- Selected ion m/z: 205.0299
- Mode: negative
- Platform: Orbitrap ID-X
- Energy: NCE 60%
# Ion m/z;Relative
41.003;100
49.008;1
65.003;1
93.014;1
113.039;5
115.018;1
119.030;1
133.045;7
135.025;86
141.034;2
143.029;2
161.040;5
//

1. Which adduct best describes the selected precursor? [M-H]-
2. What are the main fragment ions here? 161.040 C10H6FO-; 133.045 C9H6F-; 113.039 C9H5-
3. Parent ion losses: CO2 (carbon dioxide) to 161.040
4. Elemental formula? C11H7FO3
5. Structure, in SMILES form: O=C(O)c1occc1-c1ccc(F)cc1
6. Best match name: 3-(4-fluorophenyl)furan-2-carboxylic acid
